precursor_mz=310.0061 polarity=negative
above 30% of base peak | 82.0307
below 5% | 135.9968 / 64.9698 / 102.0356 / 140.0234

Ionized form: [M-H]-
Neutral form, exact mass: 311.0131
Formula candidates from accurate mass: C12H10ClN3O3S (+0.8 ppm), C6H13F3N3O2PS2 (-1.7 ppm), C16HF4N3 (+8.7 ppm), C8H16Cl2FNO4S (-8.8 ppm); 74 CHNOPSFCl formulas within 10 ppm
Top-ranked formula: C12H10ClN3O3S
Any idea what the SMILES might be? Cc1cnc(CNS(=O)(=O)c2ccc(C#N)cc2Cl)o1
Instrument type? Bruker timsTOF Pro 2
Energy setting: 40 eV
CCS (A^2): 161.5
